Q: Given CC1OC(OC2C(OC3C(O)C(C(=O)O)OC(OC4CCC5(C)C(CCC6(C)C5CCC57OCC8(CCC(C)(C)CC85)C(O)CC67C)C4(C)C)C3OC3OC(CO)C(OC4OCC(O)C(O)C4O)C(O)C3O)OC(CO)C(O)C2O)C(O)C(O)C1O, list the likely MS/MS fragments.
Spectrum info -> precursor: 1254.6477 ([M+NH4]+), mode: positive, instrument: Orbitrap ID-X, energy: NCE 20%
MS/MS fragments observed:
339.092 (100), 309.119 (98, C12H21O9+), 163.060 (96, C6H11O5+), 321.082 (85, C12H17O10+), 441.373 (67, C30H49O2+), 305.087 (51, C12H17O9+), 279.108 (50, C11H19O8+), 129.054 (46, C6H9O3+), 85.028 (38, C4H5O2+), 147.065 (38, C6H11O4+), 323.098 (36, C12H19O10+), 145.049 (34, C6H9O4+)
